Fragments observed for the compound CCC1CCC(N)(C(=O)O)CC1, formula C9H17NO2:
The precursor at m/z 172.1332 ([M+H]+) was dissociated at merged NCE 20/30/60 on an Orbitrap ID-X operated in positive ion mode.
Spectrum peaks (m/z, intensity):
41.0387|0.02
55.0543|0.04
56.0496|0.02
67.0542|0.38
81.0700|0.04
109.1010|0.14
126.1274|1.00
155.1064|0.02
172.1333|0.09
